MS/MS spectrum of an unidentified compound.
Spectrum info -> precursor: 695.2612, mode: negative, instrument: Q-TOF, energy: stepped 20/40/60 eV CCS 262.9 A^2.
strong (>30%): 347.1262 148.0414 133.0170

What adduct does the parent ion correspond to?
[2M-H]-
Parent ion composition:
C34H39N4O12-
Peak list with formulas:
347.1262 C17H19N2O6-; 148.0414 C8H6NO2-
Molecular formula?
C17H20N2O6
Compound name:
2-[2-(4-cyano-2-methoxyphenoxy)-N-(oxan-4-yl)acetamido]acetic acid
Annotation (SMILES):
COc1cc(C#N)ccc1OCC(=O)N(CC(=O)O)C1CCOCC1
